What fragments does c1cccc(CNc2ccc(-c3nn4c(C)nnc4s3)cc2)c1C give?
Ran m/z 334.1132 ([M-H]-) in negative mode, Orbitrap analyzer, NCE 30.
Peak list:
| m/z | rel. int. | ion |
|---|---|---|
| 113.005 | 999 |  |
| 114.013 | 66 |  |
| 221.107 | 70 |  |
| 229.043 | 54 | C10H7N5S- |
| 230.049 | 62 | C10H8N5S- |
